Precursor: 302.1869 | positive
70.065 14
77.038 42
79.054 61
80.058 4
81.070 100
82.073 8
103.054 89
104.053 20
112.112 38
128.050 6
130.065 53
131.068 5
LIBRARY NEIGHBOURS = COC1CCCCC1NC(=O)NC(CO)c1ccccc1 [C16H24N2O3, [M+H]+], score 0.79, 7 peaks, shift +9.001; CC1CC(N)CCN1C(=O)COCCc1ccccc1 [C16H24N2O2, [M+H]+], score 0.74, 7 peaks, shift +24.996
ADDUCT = [M+H]+
CANDIDATE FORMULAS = C8H25FN7O2P (+1.6 ppm), C14H24FN3O3 (-1.8 ppm), C17H23N3O2 (+2.0 ppm), C12H23F4N3O (+6.3 ppm); 14 CHNOPSFCl formulas within 10 ppm
FORMULA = C17H23N3O2
FRAGMENTS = 130.065 C9H8N+; 103.054 C8H7+; 81.070 C6H9+; 79.054 C6H7+; 77.038 C6H5+
DIAGNOSTIC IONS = 77.038 = phenyl
SMILES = CC(NC(=O)N(C)CC1CCCC1O)c1cccc(C#N)c1
NAME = 1-[1-(3-cyanophenyl)ethyl]-3-[(2-hydroxycyclopentyl)methyl]-3-methylurea
INSTRUMENT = Bruker timsTOF Pro 2
COLLISION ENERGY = 60 eV
CCS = 172.7
